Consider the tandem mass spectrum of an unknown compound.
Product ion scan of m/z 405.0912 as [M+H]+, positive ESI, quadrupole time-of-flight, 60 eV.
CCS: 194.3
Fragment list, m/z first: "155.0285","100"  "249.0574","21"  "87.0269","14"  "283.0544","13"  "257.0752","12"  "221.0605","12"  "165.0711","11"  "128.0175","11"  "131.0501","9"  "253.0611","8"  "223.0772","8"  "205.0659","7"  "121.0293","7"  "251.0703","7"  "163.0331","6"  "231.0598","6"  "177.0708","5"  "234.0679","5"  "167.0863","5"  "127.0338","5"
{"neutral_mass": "404.0831", "formula": "C22H16N2O4S", "smiles": "Cc1nc(N2C(=O)c3oc4ccccc4c(=O)c3C2c2cccc(O)c2)sc1C"}
